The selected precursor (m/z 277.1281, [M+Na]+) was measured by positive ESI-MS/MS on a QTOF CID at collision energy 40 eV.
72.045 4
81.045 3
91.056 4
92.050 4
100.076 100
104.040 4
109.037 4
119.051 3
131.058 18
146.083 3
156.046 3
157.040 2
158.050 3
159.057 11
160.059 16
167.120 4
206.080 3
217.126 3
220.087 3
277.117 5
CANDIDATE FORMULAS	C8H19FN4O4 (-0.6 ppm), C11H18N4O3 (+3.9 ppm), C9H20F2N4S (+4.7 ppm), C11H18F4N2 (-6.8 ppm); 10 CHNOPSFCl formulas within 10 ppm
FORMULA	C11H18N4O3
DIAGNOSTIC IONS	100.076 = methylene-morpholinium
RDBE	5
GROUPS	amide; tertiary amine; morpholine
SMILES	CCc1nc(CN2CCOC(C)C2C(N)=O)no1
